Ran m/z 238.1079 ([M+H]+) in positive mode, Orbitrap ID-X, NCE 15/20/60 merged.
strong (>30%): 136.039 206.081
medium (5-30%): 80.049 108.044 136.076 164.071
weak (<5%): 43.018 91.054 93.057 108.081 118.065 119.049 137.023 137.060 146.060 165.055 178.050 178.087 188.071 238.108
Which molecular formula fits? C12H15NO4
Note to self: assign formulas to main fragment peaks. 206.081 C11H12NO3+, 165.055 C9H9O3+, 164.071 C9H10NO2+, 136.076 C8H10NO+, 136.039 C7H6NO2+
Structure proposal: c1c(NC(C)=O)ccc(C(=O)OC)c1OCC
Known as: Ethopabate
